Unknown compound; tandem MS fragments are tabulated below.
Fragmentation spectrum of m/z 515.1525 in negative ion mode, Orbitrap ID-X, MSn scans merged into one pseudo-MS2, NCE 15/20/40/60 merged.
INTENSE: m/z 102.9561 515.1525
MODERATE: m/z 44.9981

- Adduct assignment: [M+Cl]-
- State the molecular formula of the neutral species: C25H28N4O4S
- Report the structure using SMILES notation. CC(NC(=O)C1CCN(S(=O)(=O)c2ccc(C#N)cc2)CC1)C(=O)N1CCCc2ccccc21
- Annotated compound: 1-(4-CYANOBENZENESULFONYL)-N-[1-OXO-1-(1,2,3,4-TETRAHYDROQUINOLIN-1-YL)PROPAN-2-YL]PIPERIDINE-4-CARBOXAMIDE
